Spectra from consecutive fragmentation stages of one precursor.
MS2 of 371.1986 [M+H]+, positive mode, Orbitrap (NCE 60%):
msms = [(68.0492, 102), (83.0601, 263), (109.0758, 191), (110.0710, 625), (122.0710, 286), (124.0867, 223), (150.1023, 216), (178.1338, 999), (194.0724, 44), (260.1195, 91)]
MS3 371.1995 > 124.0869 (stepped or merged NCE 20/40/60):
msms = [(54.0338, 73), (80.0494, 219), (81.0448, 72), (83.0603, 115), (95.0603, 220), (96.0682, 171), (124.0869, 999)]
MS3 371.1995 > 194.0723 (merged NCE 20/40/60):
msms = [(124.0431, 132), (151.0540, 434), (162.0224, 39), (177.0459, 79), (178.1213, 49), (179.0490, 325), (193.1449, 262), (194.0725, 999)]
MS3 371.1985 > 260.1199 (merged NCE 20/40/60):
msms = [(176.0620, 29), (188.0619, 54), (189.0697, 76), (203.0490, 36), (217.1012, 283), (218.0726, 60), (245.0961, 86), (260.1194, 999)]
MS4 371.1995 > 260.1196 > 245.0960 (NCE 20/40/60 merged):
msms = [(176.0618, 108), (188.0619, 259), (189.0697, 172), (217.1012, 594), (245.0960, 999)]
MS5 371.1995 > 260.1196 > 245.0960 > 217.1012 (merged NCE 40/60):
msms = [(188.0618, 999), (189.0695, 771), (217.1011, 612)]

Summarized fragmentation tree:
C19H24FN6O+ -(C13H14FN3O)-> C6H10N3+
C19H24FN6O+ -(C10H15N3)-> C9H9FN3O+
C19H24FN6O+ -(C5H9N3)-> C14H15FN3O+ -(CH3)-> C13H12FN3O+ -(CO)-> C12H12FN3+
formula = C19H23FN6O
smiles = COc1ccc2c(NC3CCCN(c4cc(C)nn4C)C3)ncnc2c1F
